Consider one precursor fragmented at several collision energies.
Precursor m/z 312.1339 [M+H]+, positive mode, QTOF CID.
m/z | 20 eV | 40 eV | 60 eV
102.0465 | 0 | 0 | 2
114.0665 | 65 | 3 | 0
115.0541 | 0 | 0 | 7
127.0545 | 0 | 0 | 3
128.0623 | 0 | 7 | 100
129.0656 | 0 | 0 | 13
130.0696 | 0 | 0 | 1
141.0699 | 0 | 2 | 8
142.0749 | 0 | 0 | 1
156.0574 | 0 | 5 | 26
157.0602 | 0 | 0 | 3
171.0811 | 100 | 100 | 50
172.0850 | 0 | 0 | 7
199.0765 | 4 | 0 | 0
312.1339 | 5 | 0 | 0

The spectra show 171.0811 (C12H11O+) as the strongest signal at low energy, with 128.0623 (C10H8+) taking its place at high energy.
For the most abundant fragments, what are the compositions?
171.0811 C12H11O+, 128.0623 C10H8+, 114.0665 C4H8N3O+
What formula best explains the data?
C17H17N3O3
Give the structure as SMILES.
COc1ccc2cccc(CC(=O)NC(C)c3ncon3)c2c1
